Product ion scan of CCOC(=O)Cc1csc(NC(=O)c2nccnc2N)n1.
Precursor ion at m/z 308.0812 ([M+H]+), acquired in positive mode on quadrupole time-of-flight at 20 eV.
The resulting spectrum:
94.040, 5 [C4H4N3+]; 113.018, 2 [C4H5N2S+]; 122.035, 11 [C5H4N3O+]; 187.054, 18 [C7H11N2O2S+]; 234.045, 100 [C9H8N5OS+]; 236.041, 5; 262.040, 5 [C10H8N5O2S+]; 280.051, 3 [C10H10N5O3S+]; 308.082, 85 [C12H14N5O3S+]
